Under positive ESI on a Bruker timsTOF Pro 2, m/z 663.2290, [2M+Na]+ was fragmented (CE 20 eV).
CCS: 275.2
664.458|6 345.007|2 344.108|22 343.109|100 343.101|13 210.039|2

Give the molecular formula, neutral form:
C16H20N2O3S
Precursor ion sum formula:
C32H40N4NaO6S2+
Exercise: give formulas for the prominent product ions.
343.109 C16H20N2NaO3S+
